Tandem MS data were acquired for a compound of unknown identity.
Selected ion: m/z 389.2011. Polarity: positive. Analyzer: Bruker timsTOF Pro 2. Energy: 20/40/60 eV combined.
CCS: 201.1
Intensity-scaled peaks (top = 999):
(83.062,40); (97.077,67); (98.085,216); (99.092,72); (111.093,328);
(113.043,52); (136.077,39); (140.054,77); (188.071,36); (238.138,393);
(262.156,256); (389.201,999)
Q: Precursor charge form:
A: [M+H]+
Q: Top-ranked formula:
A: C20H28N4O2S
Q: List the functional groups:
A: amide, methoxy, tertiary amine, benzene ring, piperazine, thiazole
Q: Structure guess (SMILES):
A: COc1ccccc1NC(=O)CN1CCN(Cc2ncc(C(C)C)s2)CC1
